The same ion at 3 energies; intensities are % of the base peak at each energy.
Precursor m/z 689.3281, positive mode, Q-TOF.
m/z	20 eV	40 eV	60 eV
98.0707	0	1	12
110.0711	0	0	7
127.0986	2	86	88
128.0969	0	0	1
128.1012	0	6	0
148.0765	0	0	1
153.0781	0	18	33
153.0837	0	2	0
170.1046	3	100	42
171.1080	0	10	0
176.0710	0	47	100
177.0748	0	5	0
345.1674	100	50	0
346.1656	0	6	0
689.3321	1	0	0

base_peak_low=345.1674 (C16H21N6O3+); base_peak_high=176.0710 (C10H10NO2+)
1. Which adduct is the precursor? [2M+H]+
2. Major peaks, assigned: 345.1674 C16H21N6O3+; 176.0710 C10H10NO2+; 170.1046 C6H12N5O+; 153.0781 C6H9N4O+; 127.0986 C5H11N4+; 98.0707 C4H8N3+
3. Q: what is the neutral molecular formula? C16H20N6O3
4. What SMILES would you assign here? CCn1cnnc1CNC(=O)NC(C)c1ccc2c(c1)NC(=O)CO2
